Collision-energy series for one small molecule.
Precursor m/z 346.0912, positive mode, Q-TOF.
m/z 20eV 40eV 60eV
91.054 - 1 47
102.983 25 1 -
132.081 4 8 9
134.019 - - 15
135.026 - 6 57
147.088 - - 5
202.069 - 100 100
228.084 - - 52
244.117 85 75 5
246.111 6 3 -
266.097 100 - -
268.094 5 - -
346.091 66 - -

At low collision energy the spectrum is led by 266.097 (C15H17NNaS+); at high energy, 202.069 (C12H12NS+) takes over.
Question: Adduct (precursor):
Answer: [M+Na]+
Question: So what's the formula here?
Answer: C16H21NO2S2
Question: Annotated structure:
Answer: CC(C)c1ccc(-c2csc(C(C)(C)S(C)(=O)=O)n2)cc1
